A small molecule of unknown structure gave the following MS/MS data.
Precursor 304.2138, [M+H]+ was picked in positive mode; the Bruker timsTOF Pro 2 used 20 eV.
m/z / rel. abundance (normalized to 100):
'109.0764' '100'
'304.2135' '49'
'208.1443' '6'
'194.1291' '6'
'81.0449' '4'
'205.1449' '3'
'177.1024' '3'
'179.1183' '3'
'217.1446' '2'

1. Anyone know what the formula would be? C16H25N5O
2. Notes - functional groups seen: secondary amine; imidazole; pyrazole
3. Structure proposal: CCn1cc(CNC2CCCOC2c2nccn2CC)cn1
4. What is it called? (2S,3S)-2-(1-ethyl-1H-imidazol-2-yl)-N-[(1-ethyl-1H-pyrazol-4-yl)methyl]oxan-3-amine
